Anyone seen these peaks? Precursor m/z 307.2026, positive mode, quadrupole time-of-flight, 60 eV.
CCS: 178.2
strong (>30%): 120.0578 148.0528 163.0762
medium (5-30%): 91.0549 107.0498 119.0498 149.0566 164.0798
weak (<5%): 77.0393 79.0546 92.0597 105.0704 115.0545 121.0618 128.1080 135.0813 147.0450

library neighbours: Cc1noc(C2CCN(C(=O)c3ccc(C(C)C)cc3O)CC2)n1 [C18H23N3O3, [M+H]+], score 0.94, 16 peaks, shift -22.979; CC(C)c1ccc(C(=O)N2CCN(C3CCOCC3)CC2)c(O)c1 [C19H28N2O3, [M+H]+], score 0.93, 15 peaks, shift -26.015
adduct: [M+H]+
formula: C17H26N2O3
rdbe: 6
smiles: CC(C)c1ccc(C(=O)NCC(C)N2CCOCC2)c(O)c1
